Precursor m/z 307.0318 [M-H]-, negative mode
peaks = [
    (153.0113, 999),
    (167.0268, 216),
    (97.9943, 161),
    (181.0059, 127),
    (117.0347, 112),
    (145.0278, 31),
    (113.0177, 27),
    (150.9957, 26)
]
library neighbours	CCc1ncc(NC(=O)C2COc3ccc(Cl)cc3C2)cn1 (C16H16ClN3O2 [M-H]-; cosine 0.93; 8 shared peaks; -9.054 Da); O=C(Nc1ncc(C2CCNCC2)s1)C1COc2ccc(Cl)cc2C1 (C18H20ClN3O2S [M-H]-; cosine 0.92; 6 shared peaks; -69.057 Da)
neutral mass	308.0386
formula	C14H13ClN2O2S
precursor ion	C14H12ClN2O2S-
smiles	c1cc2c(cc1Cl)CC(C(=O)Nc1ncc(C)s1)CO2
instrument	Bruker timsTOF Pro 2
collision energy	60 eV
ccs	171.8
